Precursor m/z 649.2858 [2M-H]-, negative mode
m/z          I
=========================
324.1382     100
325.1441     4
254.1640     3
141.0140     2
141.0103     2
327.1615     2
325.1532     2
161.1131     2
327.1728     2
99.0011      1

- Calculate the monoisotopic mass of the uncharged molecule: 325.1460
- Molecular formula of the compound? C15H23N3O3S
- Precursor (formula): C30H45N6O6S2-
- Note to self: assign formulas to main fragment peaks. 324.1382 C15H22N3O3S-
- Structural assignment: CC(=O)Nc1nc(C(=O)NC(CCO)C2CCCCC2)cs1
- Instrument: Bruker timsTOF Pro 2
- Which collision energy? 40 eV
- Collision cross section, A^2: 243.5
